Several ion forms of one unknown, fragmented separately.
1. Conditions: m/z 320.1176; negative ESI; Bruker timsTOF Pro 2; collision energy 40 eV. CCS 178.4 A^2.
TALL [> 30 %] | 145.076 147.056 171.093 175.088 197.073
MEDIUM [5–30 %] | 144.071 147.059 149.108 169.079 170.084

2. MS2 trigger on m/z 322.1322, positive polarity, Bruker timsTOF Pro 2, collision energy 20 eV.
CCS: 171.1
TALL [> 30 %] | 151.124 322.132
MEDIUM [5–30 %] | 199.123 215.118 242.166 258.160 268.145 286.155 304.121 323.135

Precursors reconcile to 321.1249 from 320.1176 as [M-H]-; 321.1249 from 322.1322 as [M+H]+.
1. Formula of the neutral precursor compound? C16H20ClN3O2
2. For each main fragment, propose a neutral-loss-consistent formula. from the [M-H]- precursor, 175.088 C10H11N2O-, 171.093 C11H11N2-, 170.084 C11H10N2-, 147.056 C8H7N2O-, 145.076 C9H9N2-
3. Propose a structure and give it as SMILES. CCNc1cc(C)ccc1NC(=O)CCc1c(C)noc1Cl
